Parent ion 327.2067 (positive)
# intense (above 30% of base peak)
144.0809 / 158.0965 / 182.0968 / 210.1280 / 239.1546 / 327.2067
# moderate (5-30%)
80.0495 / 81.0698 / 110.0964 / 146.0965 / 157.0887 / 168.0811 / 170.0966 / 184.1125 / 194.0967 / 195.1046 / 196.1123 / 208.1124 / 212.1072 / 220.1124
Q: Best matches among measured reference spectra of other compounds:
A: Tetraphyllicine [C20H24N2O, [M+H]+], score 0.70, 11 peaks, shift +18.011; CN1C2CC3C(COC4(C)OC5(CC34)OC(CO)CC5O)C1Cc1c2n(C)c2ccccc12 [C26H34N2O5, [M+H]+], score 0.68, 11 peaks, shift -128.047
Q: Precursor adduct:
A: [M+H]+
Q: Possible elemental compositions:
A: C20H26N2O2 (0.0 ppm), C13H26N8S (-2.1 ppm), C15H29F3N2S (-2.9 ppm); 13 CHNOPSFCl formulas within 5 ppm
Q: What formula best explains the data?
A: C20H26N2O2
Q: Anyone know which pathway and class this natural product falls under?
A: Alkaloids / Tryptophan alkaloids
Q: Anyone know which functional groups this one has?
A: alcohol; tertiary amine; aniline nitrogen; benzene ring; piperidine
Q: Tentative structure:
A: CCC1C2CC3C4N(C)c5ccccc5C45CC(C2C5O)N3C1O
Q: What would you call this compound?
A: Aritmina
Q: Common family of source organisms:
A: Apocynaceae
Q: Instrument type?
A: Orbitrap ID-X
Q: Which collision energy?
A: NCE 60%
